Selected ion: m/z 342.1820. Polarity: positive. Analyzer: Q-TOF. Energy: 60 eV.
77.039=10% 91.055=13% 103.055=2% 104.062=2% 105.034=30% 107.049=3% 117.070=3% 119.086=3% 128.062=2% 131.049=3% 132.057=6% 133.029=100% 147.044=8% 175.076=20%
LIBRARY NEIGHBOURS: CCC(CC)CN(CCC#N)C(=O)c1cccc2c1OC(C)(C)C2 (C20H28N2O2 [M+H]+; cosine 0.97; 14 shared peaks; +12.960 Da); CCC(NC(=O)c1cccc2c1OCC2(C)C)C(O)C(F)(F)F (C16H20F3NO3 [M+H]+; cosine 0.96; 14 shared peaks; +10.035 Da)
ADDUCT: [M+H]+
FORMULA: C19H23N3O3
FRAGMENTS: 175.076 C11H11O2+; 133.029 C8H5O2+; 105.034 C7H5O+; 91.055 C7H7+; 77.039 C6H5+
SMILES: CCc1nc(C2CCCN2C(=O)c2cccc3c2OC(C)C3C)no1
NAME: 3-[1-(2,3-dimethyl-2,3-dihydro-1-benzofuran-7-carbonyl)pyrrolidin-2-yl]-5-ethyl-1,2,4-oxadiazole
